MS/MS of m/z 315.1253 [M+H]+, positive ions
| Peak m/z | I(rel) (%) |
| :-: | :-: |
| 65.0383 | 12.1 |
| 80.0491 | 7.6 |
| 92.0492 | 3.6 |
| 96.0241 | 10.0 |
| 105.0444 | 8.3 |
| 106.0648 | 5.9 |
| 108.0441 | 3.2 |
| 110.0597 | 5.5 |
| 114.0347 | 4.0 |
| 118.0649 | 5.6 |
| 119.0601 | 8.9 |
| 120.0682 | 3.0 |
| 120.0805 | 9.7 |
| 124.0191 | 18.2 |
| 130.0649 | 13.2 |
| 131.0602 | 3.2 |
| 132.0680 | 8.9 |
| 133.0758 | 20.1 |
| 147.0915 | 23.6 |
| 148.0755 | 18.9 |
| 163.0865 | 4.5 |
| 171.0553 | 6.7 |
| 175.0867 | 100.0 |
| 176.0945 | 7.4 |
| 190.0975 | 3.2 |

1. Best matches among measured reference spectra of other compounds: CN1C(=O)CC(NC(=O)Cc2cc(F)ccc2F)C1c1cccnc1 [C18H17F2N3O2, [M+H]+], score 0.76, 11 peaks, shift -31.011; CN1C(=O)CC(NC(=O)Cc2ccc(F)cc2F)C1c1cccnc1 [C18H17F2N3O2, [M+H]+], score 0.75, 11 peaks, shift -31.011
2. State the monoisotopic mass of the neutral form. 314.1179
3. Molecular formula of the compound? C16H15FN4O2
4. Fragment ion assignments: 175.0867 C10H11N2O+, 147.0915 C9H11N2+, 133.0758 C8H9N2+
5. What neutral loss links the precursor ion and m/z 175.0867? C6H5FN2O
6. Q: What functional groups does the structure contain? amide, lactam, pyridine, aryl fluoride
7. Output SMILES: O=C(NCc1cncc(N2CCCC2=O)c1)c1cncc(F)c1
8. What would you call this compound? 5-fluoro-N-{[5-(2-oxopyrrolidin-1-yl)pyridin-3-yl]methyl}pyridine-3-carboxamide
9. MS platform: Orbitrap ID-X
10. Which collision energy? NCE 60
